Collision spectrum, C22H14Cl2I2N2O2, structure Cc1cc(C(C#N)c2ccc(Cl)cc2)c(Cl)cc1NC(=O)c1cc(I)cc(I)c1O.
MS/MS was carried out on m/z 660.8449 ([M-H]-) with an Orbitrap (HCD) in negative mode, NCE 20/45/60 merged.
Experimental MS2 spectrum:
mz,intensity,formula
126.9046,100,I-
216.9149,2,C6H2IO-
279.0320,5,C16H8ClN2O-
315.0087,7,C16H9Cl2N2O-
344.8264,12,C6H3I2O-
660.8427,49,C22H13Cl2I2N2O2-
